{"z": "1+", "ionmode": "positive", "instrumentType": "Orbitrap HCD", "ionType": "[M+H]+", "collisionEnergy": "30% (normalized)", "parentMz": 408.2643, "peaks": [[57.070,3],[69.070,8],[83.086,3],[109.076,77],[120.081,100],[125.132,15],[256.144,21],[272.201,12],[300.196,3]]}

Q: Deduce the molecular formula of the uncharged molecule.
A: C25H33N3O2
Q: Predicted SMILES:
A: CC(C)C1CCC(C(=O)NC(Cc2ccccc2)C(=O)NCc2cccnc2)CC1
